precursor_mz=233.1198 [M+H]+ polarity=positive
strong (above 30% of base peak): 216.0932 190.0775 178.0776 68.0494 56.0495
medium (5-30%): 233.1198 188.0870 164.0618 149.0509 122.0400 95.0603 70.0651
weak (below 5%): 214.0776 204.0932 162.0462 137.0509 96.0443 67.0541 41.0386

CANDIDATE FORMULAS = C12H13FN4 (+0.4 ppm), C11H20O3S (-3.4 ppm), C9H14F2N4O (-4.5 ppm)
FORMULA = C12H13FN4
SMILES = c1ccc(F)c(-c2nnc3n2CC(N)CC3)c1
INSTRUMENT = Orbitrap ID-X
COLLISION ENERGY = 45% (normalized)
